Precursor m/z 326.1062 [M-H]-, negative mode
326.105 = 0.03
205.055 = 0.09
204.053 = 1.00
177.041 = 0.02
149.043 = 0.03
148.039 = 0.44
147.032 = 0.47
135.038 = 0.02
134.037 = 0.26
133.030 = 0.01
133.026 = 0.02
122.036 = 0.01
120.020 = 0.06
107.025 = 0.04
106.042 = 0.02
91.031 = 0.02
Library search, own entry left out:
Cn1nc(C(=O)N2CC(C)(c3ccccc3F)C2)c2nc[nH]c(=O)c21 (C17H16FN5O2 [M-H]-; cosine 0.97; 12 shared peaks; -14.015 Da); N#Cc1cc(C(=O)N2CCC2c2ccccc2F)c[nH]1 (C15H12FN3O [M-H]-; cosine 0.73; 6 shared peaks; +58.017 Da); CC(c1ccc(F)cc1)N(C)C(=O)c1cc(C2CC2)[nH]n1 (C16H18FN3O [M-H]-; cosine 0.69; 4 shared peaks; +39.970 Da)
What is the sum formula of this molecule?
C16H14FN5O2
Calculated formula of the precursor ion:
C16H13FN5O2-
Index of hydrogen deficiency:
12
Candidate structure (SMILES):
Cn1nc(C(=O)N2CC(c3ccccc3F)C2)c2nc[nH]c(=O)c21
Instrument:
Bruker timsTOF Pro 2
Which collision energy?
40 eV
Collision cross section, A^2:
178.3
